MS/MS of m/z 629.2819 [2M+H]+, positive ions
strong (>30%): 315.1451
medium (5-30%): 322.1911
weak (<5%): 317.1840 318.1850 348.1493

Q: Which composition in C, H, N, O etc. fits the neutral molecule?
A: C16H18N4O3
Q: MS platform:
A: Bruker timsTOF Pro 2
Q: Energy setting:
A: 20 eV
Q: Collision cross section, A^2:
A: 242.8
